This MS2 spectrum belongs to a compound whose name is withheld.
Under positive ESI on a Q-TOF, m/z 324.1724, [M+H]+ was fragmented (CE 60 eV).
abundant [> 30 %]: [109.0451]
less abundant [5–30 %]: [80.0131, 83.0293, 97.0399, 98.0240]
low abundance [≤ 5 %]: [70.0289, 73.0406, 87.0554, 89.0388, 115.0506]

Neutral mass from [M+H]+: 324.1724 - 1.0073 = 323.1651 Da.
Elemental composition C16H22FN3O3 (+1.9 ppm, RDBE 7), picked from 27 formulas within 10 ppm.
Observed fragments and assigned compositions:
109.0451 C7H6F+, loss of C9H17N3O3; fluorobenzyl
98.0240 C4H4NO2+, loss of C12H19FN2O
97.0399 C4H5N2O+, loss of C12H18FNO2
87.0554 C3H7N2O+, loss of C13H16FNO2
80.0131 C4H2NO+, loss of C12H21FN2O2
70.0289 C3H4NO+, loss of C13H19FN2O2
Pieces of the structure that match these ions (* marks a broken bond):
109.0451 *Cc1cccc(F)c1
98.0240 *C(=O)C(*)CC(N)=O
87.0554 *NC(*)CC(N)=O
Conclusion: N-(butan-2-yl)-2-[2-(3-fluorophenyl)acetamido]butanediamide, C16H22FN3O3, C(CC(N)=O)(NC(=O)Cc1cccc(F)c1)C(=O)NC(C)CC.
